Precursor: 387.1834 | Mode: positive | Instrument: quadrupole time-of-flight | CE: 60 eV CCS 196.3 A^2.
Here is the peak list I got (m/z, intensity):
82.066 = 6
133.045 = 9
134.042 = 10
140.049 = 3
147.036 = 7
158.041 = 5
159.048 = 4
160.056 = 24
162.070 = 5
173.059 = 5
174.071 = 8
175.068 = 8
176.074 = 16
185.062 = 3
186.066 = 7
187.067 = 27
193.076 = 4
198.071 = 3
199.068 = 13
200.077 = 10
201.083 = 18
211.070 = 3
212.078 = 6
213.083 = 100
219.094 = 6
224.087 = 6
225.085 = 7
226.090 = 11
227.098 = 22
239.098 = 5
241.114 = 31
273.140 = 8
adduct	[M+H]+
formula	C20H23FN4O3
smiles	COCc1cc(N2CCC(C3(C)NC(=O)NC3=O)CC2)c2cc(F)ccc2n1
name	5-{1-[6-fluoro-2-(methoxymethyl)quinolin-4-yl]piperidin-4-yl}-5-methylimidazolidine-2,4-dione
